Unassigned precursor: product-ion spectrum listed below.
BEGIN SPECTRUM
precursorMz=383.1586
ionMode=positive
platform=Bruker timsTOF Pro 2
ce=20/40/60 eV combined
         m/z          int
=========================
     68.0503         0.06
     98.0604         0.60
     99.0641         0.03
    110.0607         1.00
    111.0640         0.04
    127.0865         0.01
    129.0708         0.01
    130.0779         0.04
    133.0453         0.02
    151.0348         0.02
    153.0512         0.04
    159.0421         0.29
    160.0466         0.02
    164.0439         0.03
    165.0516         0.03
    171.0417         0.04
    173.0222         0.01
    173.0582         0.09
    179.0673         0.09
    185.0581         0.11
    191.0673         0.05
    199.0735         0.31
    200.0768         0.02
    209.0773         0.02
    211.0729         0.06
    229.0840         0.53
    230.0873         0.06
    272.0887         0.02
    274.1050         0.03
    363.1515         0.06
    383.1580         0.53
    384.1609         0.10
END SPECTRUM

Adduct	[M+H]+
Formula	C19H21F3N2O3
Smiles	Cc1noc(C)c1CNC(=O)C1(c2cccc(C(F)(F)F)c2)CCOCC1
